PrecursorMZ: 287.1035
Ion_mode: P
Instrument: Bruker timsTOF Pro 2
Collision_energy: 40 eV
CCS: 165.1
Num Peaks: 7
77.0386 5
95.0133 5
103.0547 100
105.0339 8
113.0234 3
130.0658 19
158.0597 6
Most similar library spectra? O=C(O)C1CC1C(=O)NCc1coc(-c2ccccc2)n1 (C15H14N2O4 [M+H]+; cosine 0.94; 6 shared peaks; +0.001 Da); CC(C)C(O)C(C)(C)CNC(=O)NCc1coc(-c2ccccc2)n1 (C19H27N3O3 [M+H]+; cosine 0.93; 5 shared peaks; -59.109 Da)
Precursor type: [M+H]+
What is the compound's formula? C15H14N2O4
Can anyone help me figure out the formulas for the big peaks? 158.0597 C10H8NO+, 130.0658 C9H8N+, 77.0386 C6H5+
For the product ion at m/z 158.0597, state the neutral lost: C5H7NO3
Class-specific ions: 77.0386 = phenyl
What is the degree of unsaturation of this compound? 10
What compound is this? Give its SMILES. O=C(O)C1(C(=O)NCc2coc(-c3ccccc3)n2)CC1
